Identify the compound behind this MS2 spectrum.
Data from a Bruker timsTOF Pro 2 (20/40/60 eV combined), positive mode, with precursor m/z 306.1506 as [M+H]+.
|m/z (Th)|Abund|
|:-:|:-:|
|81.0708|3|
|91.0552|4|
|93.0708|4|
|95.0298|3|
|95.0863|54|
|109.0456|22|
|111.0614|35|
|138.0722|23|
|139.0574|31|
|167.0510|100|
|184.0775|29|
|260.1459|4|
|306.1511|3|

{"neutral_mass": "305.1427", "precursor_ion": "C17H21FNO3+", "fragments": "184.0775 C9H11FNO2+, 167.0510 C9H8FO2+, 139.0574 C8H8FO+, 111.0614 C7H8F+, 95.0863 C7H11+", "diagnostic_ions": "109.0456 = fluorobenzyl", "formula": "C17H20FNO3", "rdbe": "8", "groups": "carboxylic acid; amide; benzene ring; aryl fluoride", "smiles": "O=C(CC1=CCCCC1)NC(C(=O)O)c1ccc(F)c(C)c1"}
